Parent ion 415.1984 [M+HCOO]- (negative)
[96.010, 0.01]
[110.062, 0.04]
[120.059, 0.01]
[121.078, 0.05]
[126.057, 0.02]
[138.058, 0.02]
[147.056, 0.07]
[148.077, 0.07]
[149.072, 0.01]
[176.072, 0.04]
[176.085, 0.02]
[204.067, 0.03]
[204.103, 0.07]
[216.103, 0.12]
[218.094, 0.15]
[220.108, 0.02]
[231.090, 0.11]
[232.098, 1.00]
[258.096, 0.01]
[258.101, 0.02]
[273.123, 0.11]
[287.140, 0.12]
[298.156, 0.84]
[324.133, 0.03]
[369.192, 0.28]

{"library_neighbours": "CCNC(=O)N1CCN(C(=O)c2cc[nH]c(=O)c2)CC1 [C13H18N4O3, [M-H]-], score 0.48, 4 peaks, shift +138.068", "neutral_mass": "370.2005", "formula": "C20H26N4O3", "fragments": "369.192 C20H25N4O3-, 298.156 C17H20N3O2-, 287.140 C16H19N2O3-, 232.098 C13H14NO3-, 218.094 C11H12N3O2-", "smiles": "CCN1C(=O)CC(C(=O)NCc2cc(C)cc(OC)c2)C1c1nccn1C", "instrument": "Bruker timsTOF Pro 2", "collision_energy": "40 eV", "ccs": "199.0"}
